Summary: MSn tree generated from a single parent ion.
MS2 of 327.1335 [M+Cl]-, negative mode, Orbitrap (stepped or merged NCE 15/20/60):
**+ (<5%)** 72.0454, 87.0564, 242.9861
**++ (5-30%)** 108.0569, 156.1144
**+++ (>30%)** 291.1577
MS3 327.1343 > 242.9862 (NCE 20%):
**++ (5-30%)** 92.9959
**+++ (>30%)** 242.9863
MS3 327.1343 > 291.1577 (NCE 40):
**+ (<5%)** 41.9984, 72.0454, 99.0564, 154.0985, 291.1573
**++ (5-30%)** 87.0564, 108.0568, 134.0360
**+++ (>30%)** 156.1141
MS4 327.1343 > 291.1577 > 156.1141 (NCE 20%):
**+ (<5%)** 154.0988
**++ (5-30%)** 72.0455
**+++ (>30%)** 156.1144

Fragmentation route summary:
C13H20ClN6O2- -(ClH)-> C13H19N6O2- -(C6H5N3O)-> C7H14N3O-
1. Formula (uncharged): C13H20N6O2
2. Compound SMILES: CNC(=O)CN1CCN(C(=O)Nc2ccnnc2C)CC1
